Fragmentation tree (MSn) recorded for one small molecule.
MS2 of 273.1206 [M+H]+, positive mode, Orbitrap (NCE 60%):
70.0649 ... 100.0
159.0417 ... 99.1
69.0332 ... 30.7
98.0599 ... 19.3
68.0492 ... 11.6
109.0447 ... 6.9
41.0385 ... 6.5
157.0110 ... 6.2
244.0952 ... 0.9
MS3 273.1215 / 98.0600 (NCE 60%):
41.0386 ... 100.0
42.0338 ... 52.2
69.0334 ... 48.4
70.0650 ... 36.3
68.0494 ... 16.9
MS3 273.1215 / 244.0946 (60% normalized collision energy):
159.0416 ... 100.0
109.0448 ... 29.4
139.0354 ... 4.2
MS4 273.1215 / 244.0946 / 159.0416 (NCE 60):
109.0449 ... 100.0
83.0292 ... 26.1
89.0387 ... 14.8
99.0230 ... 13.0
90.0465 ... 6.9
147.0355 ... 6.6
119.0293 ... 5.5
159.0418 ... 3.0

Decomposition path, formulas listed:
C13H16F3N2O+, minus C8H8F3N gives C5H8NO+
C13H16F3N2O+, minus CH3N gives C12H13F3NO+, minus C4H7NO gives C8H6F3+
Question: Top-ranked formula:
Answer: C13H15F3N2O
Question: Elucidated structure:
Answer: O=C(NCc1cccc(C(F)(F)F)c1)C1CCNC1
